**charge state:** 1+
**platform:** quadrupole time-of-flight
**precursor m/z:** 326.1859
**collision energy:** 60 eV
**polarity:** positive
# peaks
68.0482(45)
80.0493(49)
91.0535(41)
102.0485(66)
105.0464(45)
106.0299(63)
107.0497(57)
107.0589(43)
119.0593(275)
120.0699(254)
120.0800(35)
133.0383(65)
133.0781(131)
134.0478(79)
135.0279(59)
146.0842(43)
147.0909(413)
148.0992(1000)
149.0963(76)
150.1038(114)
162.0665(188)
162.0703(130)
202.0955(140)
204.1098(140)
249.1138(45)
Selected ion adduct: [M+H]+. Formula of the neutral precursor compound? C19H23N3O2. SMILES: c1(C)cc(CN(C)C(=O)NCC2C3CCc4ccccc4C32)no1.
